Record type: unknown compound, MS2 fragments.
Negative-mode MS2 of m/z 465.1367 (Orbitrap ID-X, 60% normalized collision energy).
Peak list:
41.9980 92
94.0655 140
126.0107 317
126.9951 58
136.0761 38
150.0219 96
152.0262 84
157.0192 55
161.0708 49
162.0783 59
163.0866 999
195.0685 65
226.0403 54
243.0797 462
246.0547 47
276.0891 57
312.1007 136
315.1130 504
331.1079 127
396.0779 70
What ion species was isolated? [M-H]-. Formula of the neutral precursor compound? C21H27ClN4O4S. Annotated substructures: amide, aniline nitrogen, sulfonamide, benzene ring, piperazine, morpholine, aryl chloride. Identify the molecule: 4-({5-[4-(3-CHLOROPHENYL)PIPERAZINE-1-CARBONYL]-2,4-DIMETHYL-1H-PYRROL-3-YL}SULFONYL)MORPHOLINE. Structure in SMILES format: Cc1[nH]c(C(=O)N2CCN(c3cccc(Cl)c3)CC2)c(C)c1S(=O)(=O)N1CCOCC1.
